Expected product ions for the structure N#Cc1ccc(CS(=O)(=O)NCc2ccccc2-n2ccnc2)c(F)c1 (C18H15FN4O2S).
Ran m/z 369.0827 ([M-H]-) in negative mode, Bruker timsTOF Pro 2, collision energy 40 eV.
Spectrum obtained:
minor (below 5%): 100.0182	102.0337	157.0401	157.0441	170.0692	174.9992	193.0087	283.0964
moderate (5-30%): 67.0304	92.0510	192.0008	233.0732
major (above 30% of base peak): 134.0412	141.0462	143.0616
